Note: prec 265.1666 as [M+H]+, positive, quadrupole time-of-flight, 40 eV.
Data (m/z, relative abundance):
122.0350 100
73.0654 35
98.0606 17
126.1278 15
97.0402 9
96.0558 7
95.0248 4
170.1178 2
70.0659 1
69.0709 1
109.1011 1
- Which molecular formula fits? C13H20N4O2
- What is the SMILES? CC1(C)CN(C(=O)Nc2ccncn2)CC(C)(C)O1
